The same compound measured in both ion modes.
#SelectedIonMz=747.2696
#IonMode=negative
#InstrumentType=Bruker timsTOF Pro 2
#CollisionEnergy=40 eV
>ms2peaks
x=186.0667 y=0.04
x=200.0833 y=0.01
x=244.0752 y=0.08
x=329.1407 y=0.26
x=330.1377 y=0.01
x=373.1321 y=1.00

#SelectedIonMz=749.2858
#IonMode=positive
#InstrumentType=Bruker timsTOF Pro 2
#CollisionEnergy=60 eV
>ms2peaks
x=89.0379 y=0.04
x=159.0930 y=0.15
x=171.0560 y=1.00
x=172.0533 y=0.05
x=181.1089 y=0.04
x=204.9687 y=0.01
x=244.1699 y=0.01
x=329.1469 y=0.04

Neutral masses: 374.1384 from 747.2696 as [2M-H]-; 374.1393 from 749.2858 as [2M+H]+.
Predicted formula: C21H18N4O3. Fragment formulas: from the [2M-H]- precursor, 373.1321 C21H17N4O3-, 329.1407 C20H17N4O-, 244.0752 C17H10NO-, 186.0667 C10H8N3O-. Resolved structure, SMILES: O=C(NC(Cc1c[nH]c2ccccc12)C(=O)O)c1ccc(-n2cccn2)cc1. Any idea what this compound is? (2S)-3-(1H-indol-3-yl)-2-{[4-(1H-pyrazol-1-yl)phenyl]formamido}propanoic acid.
